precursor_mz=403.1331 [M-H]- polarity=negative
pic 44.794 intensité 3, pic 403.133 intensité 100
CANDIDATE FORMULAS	C20H24N2O5S (-0.5 ppm), C28H20O3 (-2.1 ppm), C12H23ClF2N6O5 (+4.3 ppm); 83 CHNOPSFCl formulas within 5 ppm
FORMULA	C20H24N2O5S
INSTRUMENT	Orbitrap ID-X
COLLISION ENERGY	NCE 20%
